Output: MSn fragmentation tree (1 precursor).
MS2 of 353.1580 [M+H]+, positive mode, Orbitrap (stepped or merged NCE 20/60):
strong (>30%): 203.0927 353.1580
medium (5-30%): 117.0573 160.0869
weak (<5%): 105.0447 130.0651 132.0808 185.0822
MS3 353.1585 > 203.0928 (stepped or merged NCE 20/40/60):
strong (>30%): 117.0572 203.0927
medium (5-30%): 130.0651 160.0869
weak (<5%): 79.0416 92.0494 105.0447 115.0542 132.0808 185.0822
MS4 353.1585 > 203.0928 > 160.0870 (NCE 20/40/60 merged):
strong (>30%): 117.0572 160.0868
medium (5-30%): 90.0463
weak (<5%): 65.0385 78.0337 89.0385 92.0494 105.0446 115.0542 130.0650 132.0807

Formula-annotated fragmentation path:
C17H20F3N4O+ -(C7H9F3)-> C10H11N4O+ -(CHNO)-> C9H10N3+
1. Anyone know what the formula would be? C17H19F3N4O
2. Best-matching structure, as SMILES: Cn1nc(-c2cccnc2)cc1C(=O)NC1(C(F)(F)F)CCCCC1
